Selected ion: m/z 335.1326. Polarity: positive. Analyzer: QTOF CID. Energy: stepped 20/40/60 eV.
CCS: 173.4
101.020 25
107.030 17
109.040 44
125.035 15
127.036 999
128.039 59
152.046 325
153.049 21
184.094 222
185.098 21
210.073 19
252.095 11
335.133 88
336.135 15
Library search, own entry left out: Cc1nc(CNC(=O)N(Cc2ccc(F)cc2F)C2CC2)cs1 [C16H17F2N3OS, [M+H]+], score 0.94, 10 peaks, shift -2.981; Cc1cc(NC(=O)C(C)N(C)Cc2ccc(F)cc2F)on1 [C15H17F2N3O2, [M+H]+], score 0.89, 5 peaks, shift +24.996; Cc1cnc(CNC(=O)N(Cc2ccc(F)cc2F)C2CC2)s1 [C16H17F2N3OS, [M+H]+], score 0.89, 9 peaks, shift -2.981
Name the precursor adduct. [M+H]+
Predicted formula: C16H16F2N4O2
Major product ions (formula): 184.094 C10H12F2N+, 152.046 C6H6N3O2+, 127.036 C7H5F2+
Which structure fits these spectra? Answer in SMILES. c1cn(C)c(=O)c(NC(=O)N(Cc2c(F)cccc2F)C2CC2)n1
